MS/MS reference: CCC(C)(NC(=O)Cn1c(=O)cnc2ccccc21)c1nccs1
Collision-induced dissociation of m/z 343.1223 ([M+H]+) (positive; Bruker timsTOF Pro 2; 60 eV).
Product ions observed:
# big peaks (over 30%)
131.061 [C8H7N2+],140.053 [C7H10NS+],98.006,125.030 [C6H7NS+]
# mid-size peaks (5 to 30%)
99.014,112.022 [C5H6NS+],124.022 [C6H6NS+],104.050,86.006 [C3H4NS+]
# small peaks (up to 5%)
77.039 [C6H5+]
